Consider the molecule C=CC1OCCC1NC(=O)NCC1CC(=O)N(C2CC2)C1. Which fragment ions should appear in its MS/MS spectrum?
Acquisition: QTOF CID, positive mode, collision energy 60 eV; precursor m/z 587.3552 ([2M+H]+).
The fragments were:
peak_mz = [181.0971,114.0908,96.0819,72.0814,155.1201,122.0623,124.0383,182.0929,97.0606,94.0646,84.0806,70.0287]
intensity = [1.00,0.68,0.29,0.27,0.10,0.08,0.08,0.06,0.05,0.05,0.04,0.04]
annotation = ["","","C6H10N+","C4H10N+","C8H15N2O+","C7H8NO+","","","","C6H8N+","C5H10N+","C3H4NO+"]
Collision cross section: 229.5
